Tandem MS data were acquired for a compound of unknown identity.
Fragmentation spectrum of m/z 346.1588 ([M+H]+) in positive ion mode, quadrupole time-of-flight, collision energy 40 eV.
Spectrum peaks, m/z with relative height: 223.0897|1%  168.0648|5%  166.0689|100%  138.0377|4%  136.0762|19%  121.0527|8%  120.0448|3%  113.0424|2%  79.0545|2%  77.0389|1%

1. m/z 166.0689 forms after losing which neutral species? C9H12N2O2
2. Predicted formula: C18H23N3O2S
3. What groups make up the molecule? amide; methoxy; aniline nitrogen; benzene ring; thiazole
4. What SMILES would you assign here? COc1ccccc1NCC(=O)NC(C)c1nc2c(s1)CCCC2
5. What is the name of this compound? 2-[(2-methoxyphenyl)amino]-N-[1-(4,5,6,7-tetrahydro-1,3-benzothiazol-2-yl)ethyl]acetamide
